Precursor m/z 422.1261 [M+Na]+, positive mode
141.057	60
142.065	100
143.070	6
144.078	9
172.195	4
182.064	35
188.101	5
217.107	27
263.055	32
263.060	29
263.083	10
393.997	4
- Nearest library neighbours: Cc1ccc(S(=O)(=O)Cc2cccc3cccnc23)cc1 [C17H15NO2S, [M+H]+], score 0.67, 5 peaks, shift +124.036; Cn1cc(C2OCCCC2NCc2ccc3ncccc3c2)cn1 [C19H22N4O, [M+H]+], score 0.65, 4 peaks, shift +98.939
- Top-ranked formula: C19H21N5O3S
- SMILES: Cn1nccc1N1CCCC(NS(=O)(=O)Cc2cccc3cccnc23)C1=O
- MS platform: Bruker timsTOF Pro 2
- CE: 40 eV
- Collision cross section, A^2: 194.5
